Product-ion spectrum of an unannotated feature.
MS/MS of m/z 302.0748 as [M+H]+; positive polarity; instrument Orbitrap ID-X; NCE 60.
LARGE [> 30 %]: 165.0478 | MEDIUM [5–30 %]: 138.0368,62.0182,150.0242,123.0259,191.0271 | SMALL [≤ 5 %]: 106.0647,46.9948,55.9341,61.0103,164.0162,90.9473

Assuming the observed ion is [M+H]+, M is 302.0748 - 1.0073 = 301.0675 Da.
Mass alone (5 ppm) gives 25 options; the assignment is C15H12FN3OS, error -3.3 ppm, RDBE 11.
Breaking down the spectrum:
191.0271 C9H7N2OS+, loss of C6H6FN
165.0478 C8H9N2S+, loss of C7H4FNO
150.0242 C7H6N2S+, loss of C8H7FNO
Rough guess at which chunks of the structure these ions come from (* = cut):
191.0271 *C(=O)Nc1nc2ccc(C)cc2s1
165.0478 *Nc1nc2ccc(C)cc2s1
150.0242 *Nc1nc2ccc(*)cc2s1
It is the C15H12FN3OS compound drawn as Cc1ccc2nc(NC(=O)Nc3ccc(F)cc3)sc2c1.
